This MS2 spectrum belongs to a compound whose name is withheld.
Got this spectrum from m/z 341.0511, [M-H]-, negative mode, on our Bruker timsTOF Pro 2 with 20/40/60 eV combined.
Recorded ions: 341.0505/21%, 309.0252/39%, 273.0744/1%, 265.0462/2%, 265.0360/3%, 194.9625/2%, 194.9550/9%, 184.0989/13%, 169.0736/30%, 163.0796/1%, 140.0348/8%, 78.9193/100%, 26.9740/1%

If [M-H]- is correct, the neutral compound is 341.0511 + 1.0073 = 342.0584 Da.
Elemental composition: C14H19BrN2O3, +1.4 ppm, RDBE 6.
Fragment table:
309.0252 C13H14BrN2O2-, loss of methanol (CH4O)
194.9550 C7H4BrN2-, loss of C7H14O3
184.0989 C9H14NO3-, loss of C5H4BrN
169.0736 C8H11NO3-, loss of C6H7BrN
78.9193 Br-, loss of C14H18N2O3; bromide
Substructures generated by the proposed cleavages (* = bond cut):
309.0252 *C(=O)C(NC(=O)c1ccncc1Br)C(CC)CC
184.0989 *C(=O)NC(C(=O)OC)C(CC)CC
Result: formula C14H19BrN2O3, SMILES CCC(CC)C(NC(=O)c1ccncc1Br)C(=O)OC
